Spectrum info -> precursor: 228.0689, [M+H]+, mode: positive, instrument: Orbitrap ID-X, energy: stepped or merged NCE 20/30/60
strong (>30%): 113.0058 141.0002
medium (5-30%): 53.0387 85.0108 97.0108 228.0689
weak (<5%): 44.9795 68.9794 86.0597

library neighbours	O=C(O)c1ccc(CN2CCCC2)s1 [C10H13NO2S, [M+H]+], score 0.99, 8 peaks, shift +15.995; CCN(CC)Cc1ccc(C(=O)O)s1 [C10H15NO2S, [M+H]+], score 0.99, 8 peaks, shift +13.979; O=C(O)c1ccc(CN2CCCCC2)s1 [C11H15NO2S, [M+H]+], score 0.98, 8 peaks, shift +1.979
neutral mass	227.0616
formula	C10H13NO3S
precursor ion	C10H14NO3S+
fragments	141.0002 C6H5O2S+, 113.0058 C5H5OS+, 97.0108 C5H5S+, 85.0108 C4H5S+, 53.0387 C4H5+
smiles	O=C(O)c1ccc(CN2CCOCC2)s1
